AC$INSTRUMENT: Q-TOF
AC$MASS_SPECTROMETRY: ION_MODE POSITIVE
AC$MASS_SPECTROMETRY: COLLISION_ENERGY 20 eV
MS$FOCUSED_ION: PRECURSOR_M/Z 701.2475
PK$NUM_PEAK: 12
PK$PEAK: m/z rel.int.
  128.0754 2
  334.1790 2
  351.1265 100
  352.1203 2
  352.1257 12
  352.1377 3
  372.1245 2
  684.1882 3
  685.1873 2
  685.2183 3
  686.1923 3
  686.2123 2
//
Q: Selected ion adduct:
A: [2M+H]+
Q: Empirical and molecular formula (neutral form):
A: C16H16F2N4O3
Q: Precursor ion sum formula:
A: C32H33F4N8O6+
Q: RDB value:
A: 10
